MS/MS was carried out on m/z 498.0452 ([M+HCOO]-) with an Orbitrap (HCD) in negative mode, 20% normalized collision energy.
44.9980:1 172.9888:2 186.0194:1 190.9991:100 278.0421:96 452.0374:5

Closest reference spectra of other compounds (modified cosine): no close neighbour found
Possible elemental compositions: C18H13F6NO4S (+0.1 ppm), C21H13ClFN5O2S (+1.6 ppm), C20H18Cl2FN3O2S (-2.4 ppm), C10H20F4NO10PS (-2.6 ppm), C10H13Cl2F4N9O3 (+3.4 ppm); 181 CHNOPSFCl formulas within 5 ppm
Elemental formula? C18H13F6NO4S
Which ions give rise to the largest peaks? 190.9991 C4H6F3O3S-
Compound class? Diphenylethers
Anyone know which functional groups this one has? nitrile; benzene ring; trifluoromethyl
Compound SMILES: N#Cc1c(Oc2cccc(OS(=O)(=O)CCCC(F)(F)F)c2)cccc1C(F)(F)F
What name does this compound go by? BAY 59-3074
